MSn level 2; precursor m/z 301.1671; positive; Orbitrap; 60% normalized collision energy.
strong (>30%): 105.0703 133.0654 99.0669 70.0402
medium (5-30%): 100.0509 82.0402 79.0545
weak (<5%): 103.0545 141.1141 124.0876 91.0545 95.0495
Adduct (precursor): [M+H]+
Identify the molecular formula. C16H20N4O2
Resolved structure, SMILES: CC(C)n1cnnc1CNC(=O)C1CCOc2ccccc21
